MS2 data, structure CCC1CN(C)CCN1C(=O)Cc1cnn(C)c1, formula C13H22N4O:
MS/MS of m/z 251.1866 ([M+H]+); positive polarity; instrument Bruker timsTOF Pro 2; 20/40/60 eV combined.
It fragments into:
129.139 100
95.061 70
251.187 31
86.096 14
127.123 7
98.096 6
112.112 6
98.084 5
180.114 5
126.091 5
166.098 4
208.145 3
